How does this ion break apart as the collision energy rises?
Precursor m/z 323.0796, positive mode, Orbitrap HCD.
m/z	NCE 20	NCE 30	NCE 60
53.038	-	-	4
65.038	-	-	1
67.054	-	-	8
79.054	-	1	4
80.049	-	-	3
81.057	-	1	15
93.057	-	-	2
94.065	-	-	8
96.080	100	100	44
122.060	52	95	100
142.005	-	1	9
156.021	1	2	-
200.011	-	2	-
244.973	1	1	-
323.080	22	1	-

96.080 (C6H10N+) is most intense at low collision energy but is overtaken by 122.060 (C7H8NO+) at high collision energy.
adduct: [M+H]+
fragments: 122.060 C7H8NO+, 96.080 C6H10N+, 81.057 C5H7N+
formula: C15H15ClN2O4
smiles: Cc1cc(C(=O)Nc2ccc(OCC(=O)O)c(Cl)c2)c(C)[nH]1
